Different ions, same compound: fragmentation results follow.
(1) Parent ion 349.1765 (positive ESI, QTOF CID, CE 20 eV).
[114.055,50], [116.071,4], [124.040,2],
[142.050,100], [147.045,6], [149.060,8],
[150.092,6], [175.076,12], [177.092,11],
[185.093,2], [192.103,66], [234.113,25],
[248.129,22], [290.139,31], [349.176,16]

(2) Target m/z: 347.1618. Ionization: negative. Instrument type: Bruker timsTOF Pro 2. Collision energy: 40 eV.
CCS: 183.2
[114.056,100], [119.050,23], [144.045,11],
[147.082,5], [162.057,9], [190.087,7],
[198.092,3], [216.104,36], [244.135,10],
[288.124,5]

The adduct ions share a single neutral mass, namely 348.1692 from 349.1765 as [M+H]+; 348.1691 from 347.1618 as [M-H]-.
1. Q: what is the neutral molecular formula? C18H24N2O5
2. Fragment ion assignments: from the [M-H]- precursor, 244.135 C15H18NO2-; 216.104 C13H14NO2-; 144.045 C9H6NO-; 119.050 C8H7O-; 114.056 C5H8NO2-
3. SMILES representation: CCOc1ccccc1C(CC(=O)N1CCC(C(=O)O)C1)NC(C)=O
4. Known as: 1-[3-acetamido-3-(2-ethoxyphenyl)propanoyl]pyrrolidine-3-carboxylic acid
